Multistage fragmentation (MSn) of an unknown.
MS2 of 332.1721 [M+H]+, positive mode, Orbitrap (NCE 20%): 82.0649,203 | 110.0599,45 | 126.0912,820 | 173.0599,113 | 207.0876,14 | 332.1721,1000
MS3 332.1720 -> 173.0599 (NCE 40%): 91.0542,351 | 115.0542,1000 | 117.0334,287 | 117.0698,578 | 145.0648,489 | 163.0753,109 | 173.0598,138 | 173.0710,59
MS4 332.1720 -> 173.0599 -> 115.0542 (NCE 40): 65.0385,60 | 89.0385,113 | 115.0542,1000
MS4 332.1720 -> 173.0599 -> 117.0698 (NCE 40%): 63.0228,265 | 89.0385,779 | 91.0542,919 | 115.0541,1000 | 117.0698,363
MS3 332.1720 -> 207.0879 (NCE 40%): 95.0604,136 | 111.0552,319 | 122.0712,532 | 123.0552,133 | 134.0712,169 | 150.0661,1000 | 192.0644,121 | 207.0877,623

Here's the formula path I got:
C16H22N5O3+ -(C7H11NO)-> C9H11N4O2+
What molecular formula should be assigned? C16H21N5O3. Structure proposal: Cn1c(=O)c2cc(NC(=O)CCC3CCNC3)cnc2n(C)c1=O. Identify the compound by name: N-{1,3-dimethyl-2,4-dioxo-1H,2H,3H,4H-pyrido[2,3-d]pyrimidin-6-yl}-3-(pyrrolidin-3-yl)propanamide.
